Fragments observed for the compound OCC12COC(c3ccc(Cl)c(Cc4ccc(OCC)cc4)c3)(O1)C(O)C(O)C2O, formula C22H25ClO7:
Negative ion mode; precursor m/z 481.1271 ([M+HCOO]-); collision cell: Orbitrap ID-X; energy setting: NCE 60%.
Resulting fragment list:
44.9977 100% / 181.0651 7% = C13H9O- / 303.0785 16% = C17H16ClO3-
